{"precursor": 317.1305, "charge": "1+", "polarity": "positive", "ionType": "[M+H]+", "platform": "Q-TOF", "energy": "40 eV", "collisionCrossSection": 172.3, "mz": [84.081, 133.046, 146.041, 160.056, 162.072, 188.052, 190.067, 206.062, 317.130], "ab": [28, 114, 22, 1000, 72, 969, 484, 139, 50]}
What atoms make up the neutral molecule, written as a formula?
C17H17FN2O3
Suggested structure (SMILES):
Cc1nc2cc(F)ccc2cc1C(=O)N1CCCCC1C(=O)O
